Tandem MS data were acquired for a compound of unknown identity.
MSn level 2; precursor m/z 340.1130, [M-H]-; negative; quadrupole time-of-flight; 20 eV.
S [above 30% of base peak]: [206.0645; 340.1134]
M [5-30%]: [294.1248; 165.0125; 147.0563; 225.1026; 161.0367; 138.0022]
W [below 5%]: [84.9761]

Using [M-H]-, the arithmetic 340.1130 + 1.0073 gives 341.1203 Da for M.
Mass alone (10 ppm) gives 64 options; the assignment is C18H19N3O2S, error +1.4 ppm, RDBE 11.
Can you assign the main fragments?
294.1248 C17H16N3O2-, loss of CH2S
206.0645 C11H12NOS-, loss of C7H6N2O
165.0125 C7H5N2OS-, loss of C11H13NO
161.0367 C8H5N2O2-, loss of C10H13NS
147.0563 C8H7N2O-, loss of C10H11NOS
Substructures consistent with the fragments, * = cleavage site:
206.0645 *SCC(*)C(=O)Nc1ccc(C)cc1C
165.0125 *SCN(*)C(=O)c1cccnc1
In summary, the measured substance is Cc1ccc(NC(=O)C2CSCN2C(=O)c2cccnc2)c(C)c1, of composition C18H19N3O2S.
